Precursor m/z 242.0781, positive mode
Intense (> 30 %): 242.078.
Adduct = [M+Na]+
Neutral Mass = 219.0895
Candidate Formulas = C6H14N5O2P (+1.7 ppm), C10H15F2NS (-2.0 ppm), C7H13F4NO2 (+2.9 ppm), C12H13NO3 (-3.0 ppm); 5 CHNOPSFCl formulas within 5 ppm
Formula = C12H13NO3
Precursor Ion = C12H13NNaO3+
Instrument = Orbitrap ID-X
Collision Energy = merged NCE 20/30/60
